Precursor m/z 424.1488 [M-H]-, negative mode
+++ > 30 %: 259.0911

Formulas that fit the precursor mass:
C10H20F5N9O4 (+0.6 ppm), C14H24FN5O9 (+0.6 ppm), C15H23ClF3N7O2 (+1.6 ppm), C11H25F2N5O10 (-2.1 ppm), C23H24FN3O2S (-2.9 ppm); 92 CHNOPSFCl formulas within 5 ppm
What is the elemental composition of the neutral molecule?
C23H24FN3O2S
What's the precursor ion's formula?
C23H23FN3O2S-
Assigned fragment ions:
259.0911 C14H15N2OS-
Give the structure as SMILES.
CCc1c(C#N)c(SCCC(=O)Nc2ccc(F)cc2)nc2c1C(=O)CC(C)(C)C2
Instrument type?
Orbitrap ID-X
Energy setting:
15% (normalized)
